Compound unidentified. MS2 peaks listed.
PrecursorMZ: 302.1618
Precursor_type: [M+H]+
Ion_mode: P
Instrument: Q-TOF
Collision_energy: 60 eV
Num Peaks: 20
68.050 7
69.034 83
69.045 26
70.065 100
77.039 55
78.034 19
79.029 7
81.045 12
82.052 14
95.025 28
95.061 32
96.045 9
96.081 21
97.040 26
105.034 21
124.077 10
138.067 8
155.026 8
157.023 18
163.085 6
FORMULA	C15H19N5O2
SMILES	O=C(CCn1ccnc1)N1CCCC1c1noc(C2CC2)n1
